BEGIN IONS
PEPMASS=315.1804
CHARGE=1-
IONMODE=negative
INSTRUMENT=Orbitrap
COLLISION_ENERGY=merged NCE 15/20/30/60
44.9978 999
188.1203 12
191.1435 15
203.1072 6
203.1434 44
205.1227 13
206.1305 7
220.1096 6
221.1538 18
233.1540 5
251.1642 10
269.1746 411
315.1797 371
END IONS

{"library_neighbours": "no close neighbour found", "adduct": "[M+HCOO]-", "formula": "C15H26O4", "precursor_ion": "C16H27O6-", "fragments": "269.1746 C15H25O4-; 203.1434 C14H19O-", "np_class": "Terpenoids; Sesquiterpenoids", "smiles": "CC1(C)CCCC2(C)C1C(O)C=C(CO)C2(O)CO", "name": "12-Hydroxy-6-epi-albrassitriol", "reported_from": "Aspergillus ustus"}
